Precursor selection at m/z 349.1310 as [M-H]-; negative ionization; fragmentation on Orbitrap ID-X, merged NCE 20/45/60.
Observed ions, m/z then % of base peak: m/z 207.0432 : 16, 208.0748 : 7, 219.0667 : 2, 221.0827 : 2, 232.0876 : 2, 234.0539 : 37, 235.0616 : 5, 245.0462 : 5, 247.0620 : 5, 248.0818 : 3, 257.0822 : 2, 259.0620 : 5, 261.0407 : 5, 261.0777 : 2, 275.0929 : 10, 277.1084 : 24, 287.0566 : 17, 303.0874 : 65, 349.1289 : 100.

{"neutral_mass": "350.1379", "precursor_ion": "C19H17N4O3-", "fragments": "303.0874 C17H11N4O2-, 287.0566 C16H7N4O2-, 277.1084 C16H13N4O-, 275.0929 C16H11N4O-, 261.0407 C14H5N4O2-, 235.0616 C13H7N4O-, 208.0748 C12H8N4-, 207.0432 C12H5N3O-", "neutral_losses": "C2H6O (ethanol) to 303.0874", "formula": "C19H18N4O3", "smiles": "C=C(C)C(=O)Nc1cccc(-c2ncnc3[nH]cc(C(=O)OCC)c23)c1", "name": "JAK3-IN-6"}
